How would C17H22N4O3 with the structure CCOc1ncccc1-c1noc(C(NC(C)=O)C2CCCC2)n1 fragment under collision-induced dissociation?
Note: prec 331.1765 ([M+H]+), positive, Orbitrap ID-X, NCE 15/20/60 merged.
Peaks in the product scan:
> 30 %: [140.1072,98.0962,164.0821,81.0695,136.0505]
5–30 %: [331.1766,244.1088,168.1022,164.0463,79.0539]
≤ 5 %: [289.1669,60.0442]
